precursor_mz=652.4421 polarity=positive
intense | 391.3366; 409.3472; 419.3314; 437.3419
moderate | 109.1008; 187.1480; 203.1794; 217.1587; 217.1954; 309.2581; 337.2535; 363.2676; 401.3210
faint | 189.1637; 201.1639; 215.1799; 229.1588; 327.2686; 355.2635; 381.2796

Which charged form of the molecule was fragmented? [M+NH4]+
Candidate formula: C36H58O9
Assign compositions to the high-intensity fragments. 437.3419 C30H45O2+, 419.3314 C30H43O+, 409.3472 C29H45O+
Predicted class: Cucurbitacins
Identify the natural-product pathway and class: Terpenoids > Triterpenoids
Compound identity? Momordicoside L
In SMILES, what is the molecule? OC1C(CO)OC(OC2C=C3C(CCC(O)C3(C)C)C3(C=O)CCC4(C)C(C(C)CC=CC(C)(C)O)CCC4(C)C23)C(O)C1O
Which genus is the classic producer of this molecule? Momordica
Instrument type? Orbitrap ID-X
CE: NCE 20%
